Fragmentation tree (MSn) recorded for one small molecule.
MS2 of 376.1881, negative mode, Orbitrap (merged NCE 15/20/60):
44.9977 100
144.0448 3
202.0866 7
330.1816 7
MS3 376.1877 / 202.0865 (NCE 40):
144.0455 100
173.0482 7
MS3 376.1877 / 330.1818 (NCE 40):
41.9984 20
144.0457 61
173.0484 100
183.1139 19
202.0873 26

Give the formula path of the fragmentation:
C19H26N3O5-, minus C7H14N2O3 gives C12H12NO2-
C19H26N3O5-, minus CH2O2 gives C18H24N3O3-
ADDUCT: [M+HCOO]-
FORMULA: C18H25N3O3
SMILES: CCOc1ccc(C2CC2NC(=O)N2CC(=O)N(C)C(C)C2)cc1
NAME: N-[(1R,2S)-2-(4-ethoxyphenyl)cyclopropyl]-3,4-dimethyl-5-oxopiperazine-1-carboxamide
